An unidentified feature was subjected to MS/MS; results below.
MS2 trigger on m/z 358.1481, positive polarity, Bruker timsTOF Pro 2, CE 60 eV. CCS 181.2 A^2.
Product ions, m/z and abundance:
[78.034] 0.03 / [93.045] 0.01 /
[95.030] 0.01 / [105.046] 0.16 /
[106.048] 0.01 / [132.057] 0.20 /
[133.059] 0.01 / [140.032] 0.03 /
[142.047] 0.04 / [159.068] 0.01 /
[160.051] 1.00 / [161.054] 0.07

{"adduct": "[M+H]+", "formula": "C18H17F2N5O", "groups": "amide, aniline nitrogen, benzene ring, pyrrolidine, pyrazole, pyrimidine, aryl fluoride", "smiles": "c1(F)cccc(F)c1N1CCC(NC(=O)c2cnn3ccc(C)nc23)C1"}
